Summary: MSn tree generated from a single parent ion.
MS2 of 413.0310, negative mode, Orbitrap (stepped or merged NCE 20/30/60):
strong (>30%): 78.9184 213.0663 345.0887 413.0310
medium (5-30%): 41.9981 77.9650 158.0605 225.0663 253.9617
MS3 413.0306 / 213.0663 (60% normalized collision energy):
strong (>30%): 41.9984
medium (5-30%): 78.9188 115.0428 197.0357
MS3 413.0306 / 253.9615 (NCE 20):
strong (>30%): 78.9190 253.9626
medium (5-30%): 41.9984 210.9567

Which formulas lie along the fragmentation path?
C20H15BrFN2O2-, minus C8H6BrF gives C12H9N2O2-
1. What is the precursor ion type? [M-H]-
2. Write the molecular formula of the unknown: C20H16BrFN2O2
3. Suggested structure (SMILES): Cn1cc(C(=O)NC2CC2c2ccc(Br)c(F)c2)c2ccccc2c1=O
